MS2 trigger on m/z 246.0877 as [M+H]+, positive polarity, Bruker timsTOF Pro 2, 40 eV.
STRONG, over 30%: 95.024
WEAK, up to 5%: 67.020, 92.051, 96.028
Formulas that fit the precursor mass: C12H11N3O3 (+1.6 ppm), C6H17Cl2N5O (-2.4 ppm), C8H15F3NO2P (+4.8 ppm), C12H11F4N (-9.5 ppm); 19 CHNOPSFCl formulas within 10 ppm
Identify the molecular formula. C12H11N3O3
Give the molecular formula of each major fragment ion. 95.024 C4H3N2O+
The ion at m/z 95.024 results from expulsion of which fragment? C8H9NO2
Sum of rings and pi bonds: 9
Translate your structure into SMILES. COC(=O)c1cccc(NC(=O)c2cc[nH]n2)c1
